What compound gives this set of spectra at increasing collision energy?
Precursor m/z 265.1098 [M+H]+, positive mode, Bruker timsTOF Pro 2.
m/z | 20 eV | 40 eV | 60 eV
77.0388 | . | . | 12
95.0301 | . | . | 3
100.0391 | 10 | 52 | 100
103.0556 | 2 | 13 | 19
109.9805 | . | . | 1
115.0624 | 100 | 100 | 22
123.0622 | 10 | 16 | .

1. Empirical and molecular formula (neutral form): C12H13FN4O2
2. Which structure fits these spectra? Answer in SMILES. COc1nc(NC(=O)C(C)c2cccc(F)c2)n[nH]1
